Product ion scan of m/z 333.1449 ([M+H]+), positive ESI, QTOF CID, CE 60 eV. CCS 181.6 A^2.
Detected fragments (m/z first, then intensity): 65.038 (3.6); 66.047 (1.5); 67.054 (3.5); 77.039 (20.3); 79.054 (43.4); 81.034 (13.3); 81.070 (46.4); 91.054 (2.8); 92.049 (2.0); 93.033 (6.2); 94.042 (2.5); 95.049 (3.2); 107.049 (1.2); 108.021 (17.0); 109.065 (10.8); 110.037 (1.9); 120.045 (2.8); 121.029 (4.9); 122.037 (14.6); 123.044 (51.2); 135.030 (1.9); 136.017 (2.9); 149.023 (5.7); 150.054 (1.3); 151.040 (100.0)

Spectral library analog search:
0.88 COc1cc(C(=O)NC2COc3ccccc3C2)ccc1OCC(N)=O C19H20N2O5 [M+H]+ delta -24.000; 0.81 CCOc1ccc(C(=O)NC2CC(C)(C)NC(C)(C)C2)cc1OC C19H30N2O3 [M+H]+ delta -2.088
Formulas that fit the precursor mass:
C17H20N2O5 (+1.2 ppm), C9H25ClN6O3S (-6.4 ppm), C13H21F5N2S (+9.2 ppm); 62 CHNOPSFCl formulas within 10 ppm
So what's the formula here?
C17H20N2O5
For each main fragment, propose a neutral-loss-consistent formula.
151.040 C8H7O3+; 123.044 C7H7O2+; 122.037 C7H6O2+; 109.065 C7H9O+; 81.070 C6H9+; 81.034 C5H5O+; 79.054 C6H7+; 77.039 C6H5+
Q: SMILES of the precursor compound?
COc1cc(C(=O)NC(C)Cc2ccco2)ccc1OCC(N)=O
